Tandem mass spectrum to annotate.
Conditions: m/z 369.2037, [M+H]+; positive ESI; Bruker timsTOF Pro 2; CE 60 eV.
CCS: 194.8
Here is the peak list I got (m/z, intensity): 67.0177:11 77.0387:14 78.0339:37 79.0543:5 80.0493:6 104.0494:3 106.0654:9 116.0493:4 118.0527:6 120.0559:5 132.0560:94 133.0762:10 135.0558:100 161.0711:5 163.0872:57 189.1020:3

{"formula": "C19H24N6O2", "groups": "amide, pyridine, pyrazole", "smiles": "CCn1nc2c(c1C(=O)N(C)Cc1nnc3ccccn13)CC(C)OC2C"}
